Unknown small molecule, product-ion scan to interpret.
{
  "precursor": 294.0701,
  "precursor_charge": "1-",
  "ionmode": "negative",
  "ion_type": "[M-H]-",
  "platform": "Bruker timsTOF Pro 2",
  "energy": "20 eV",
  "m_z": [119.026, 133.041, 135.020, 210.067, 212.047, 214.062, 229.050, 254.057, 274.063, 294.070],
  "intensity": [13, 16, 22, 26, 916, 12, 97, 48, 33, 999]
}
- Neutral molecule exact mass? 295.0768
- Proposed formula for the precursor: C13H10F2N3O3-
- Which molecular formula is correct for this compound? C13H11F2N3O3
- What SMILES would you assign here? O=C(Nc1cccnc1OCC(F)F)c1ncccc1O
- Library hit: N-[2-(2,2-difluoroethoxy)pyridin-3-yl]-3-hydroxypyridine-2-carboxamide
